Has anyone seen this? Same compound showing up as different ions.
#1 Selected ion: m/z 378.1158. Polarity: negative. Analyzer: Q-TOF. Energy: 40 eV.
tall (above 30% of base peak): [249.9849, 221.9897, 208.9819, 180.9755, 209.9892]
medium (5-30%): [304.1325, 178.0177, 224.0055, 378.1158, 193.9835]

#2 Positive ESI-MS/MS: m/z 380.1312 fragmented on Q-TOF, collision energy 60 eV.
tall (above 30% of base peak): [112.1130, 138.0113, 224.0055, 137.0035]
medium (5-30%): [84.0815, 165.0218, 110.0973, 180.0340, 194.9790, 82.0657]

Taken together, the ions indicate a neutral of 379.1231 from 378.1158 as [M-H]-, 379.1239 from 380.1312 as [M+H]+.
- MolecularFormula: C17H22ClN5OS
- Exercise: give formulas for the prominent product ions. from the [M+H]+ precursor, 224.0055 C9H7ClN3S+; 194.9790 C8H4ClN2S+; 112.1130 C7H14N+; 110.0973 C7H12N+; 84.0815 C5H10N+
- Output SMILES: CCN1CCC(NC(=O)CSc2nnc(-c3ccc(Cl)cc3)[nH]2)CC1
